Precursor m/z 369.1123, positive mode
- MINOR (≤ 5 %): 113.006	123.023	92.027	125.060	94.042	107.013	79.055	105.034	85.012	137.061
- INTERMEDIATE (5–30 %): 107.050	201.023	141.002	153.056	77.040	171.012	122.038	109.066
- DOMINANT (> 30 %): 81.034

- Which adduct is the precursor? [M+H]+
- Formula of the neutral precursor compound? C16H20N2O6S
- Structure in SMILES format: COc1cccc(OC)c1S(=O)(=O)N(C)CC(=O)NCc1ccco1
- Compound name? N-[(furan-2-yl)methyl]-2-(N-methyl-2,6-dimethoxybenzenesulfonamido)acetamide
- MS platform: Bruker timsTOF Pro 2
- CE: 40 eV
- CCS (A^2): 182.3
